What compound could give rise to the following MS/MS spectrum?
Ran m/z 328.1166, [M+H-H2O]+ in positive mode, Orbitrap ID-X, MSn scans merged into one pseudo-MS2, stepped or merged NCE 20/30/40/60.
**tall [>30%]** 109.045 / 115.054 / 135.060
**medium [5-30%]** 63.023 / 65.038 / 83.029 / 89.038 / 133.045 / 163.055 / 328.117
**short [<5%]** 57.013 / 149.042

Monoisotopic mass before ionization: 345.1199
m/z 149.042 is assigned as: C9H9S+
Informative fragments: 109.045 = fluorobenzyl
Molecular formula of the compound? C19H20FNO2S
Suggested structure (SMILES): O=C(NCC1(O)CCCc2sccc21)C1(c2ccc(F)cc2)CC1
Compound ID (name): 1-(4-fluorophenyl)-N-[(4-hydroxy-4,5,6,7-tetrahydro-1-benzothiophen-4-yl)methyl]cyclopropane-1-carboxamide
